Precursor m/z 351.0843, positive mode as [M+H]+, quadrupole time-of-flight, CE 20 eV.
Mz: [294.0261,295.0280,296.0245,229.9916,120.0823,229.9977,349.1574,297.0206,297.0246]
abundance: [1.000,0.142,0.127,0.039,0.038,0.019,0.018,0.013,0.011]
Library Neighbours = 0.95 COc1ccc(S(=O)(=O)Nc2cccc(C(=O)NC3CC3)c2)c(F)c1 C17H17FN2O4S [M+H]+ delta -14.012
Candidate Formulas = C16H15F5OS (+1.8 ppm), C16H18N2O3S2 (+3.3 ppm), C24H11FO2 (+7.8 ppm), C13H20ClFN4S2 (-9.1 ppm); 124 CHNOPSFCl formulas within 10 ppm
Formula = C16H18N2O3S2
Precursor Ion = C16H19N2O3S2+
Fragments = 294.0261 C13H12NO3S2+; 120.0823 C8H10N+
Groups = amide, sulfonamide, benzene ring, thiophene
Name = 3-(cyclopropylsulfamoyl)-N-(2,3-dimethylphenyl)thiophene-2-carboxamide
Smiles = Cc1cccc(NC(=O)c2sccc2S(=O)(=O)NC2CC2)c1C
